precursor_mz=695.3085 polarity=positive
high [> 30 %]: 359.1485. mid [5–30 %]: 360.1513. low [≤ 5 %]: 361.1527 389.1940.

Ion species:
[2M+Na]+
State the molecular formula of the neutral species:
C19H20N4O2
Give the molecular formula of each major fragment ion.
359.1485 C19H20N4NaO2+
Instrument:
Bruker timsTOF Pro 2
CE:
stepped 20/40/60 eV
CCS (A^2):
260.2
